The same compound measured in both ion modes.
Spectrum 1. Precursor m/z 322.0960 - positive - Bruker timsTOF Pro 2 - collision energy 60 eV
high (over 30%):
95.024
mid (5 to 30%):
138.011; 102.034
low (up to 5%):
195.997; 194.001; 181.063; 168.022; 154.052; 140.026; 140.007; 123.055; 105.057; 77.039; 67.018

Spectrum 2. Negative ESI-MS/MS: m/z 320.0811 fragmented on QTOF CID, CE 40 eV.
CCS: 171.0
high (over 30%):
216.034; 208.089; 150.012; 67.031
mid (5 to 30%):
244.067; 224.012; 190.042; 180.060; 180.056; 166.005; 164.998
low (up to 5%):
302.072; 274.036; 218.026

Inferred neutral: 321.0887 from 322.0960 as [M+H]+; 321.0884 from 320.0811 as [M-H]-
{"formula": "C15H16ClN3O3", "fragments": "from the [M+H]+ precursor, 194.001 C9H5ClNO2+, 138.011 C7H5ClN+, 102.034 C7H4N+, 95.024 C4H3N2O+", "smiles": "CCn1nccc1C(=O)Nc1c(C)cc(Cl)cc1C(=O)OC"}
